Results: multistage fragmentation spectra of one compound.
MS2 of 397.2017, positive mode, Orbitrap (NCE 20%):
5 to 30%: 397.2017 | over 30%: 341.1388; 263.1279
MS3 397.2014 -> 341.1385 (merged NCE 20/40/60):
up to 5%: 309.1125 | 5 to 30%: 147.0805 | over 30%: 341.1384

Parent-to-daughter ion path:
C24H29O5+ -(C4H8)-> C20H21O5+
{"adduct": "[M+H]+", "formula": "C24H28O5", "smiles": "COc1ccc(C=CC(=O)c2c(OC)cc(OC)c(CC=C(C)C)c2OC)cc1"}
